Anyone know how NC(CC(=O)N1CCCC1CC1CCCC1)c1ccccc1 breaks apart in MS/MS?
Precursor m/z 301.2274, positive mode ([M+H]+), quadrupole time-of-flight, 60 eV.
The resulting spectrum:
s (>30%) at m/z 79.0546 [C6H7+] 81.0705 [C6H9+] 95.0860 [C7H11+] 98.0605 [C5H8NO+] 106.0655 [C7H8N+].
m (5-30%) at m/z 70.0660 [C4H8N+] 77.0392 [C6H5+] 100.0763 [C5H10NO+].
CCS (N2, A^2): 180.3
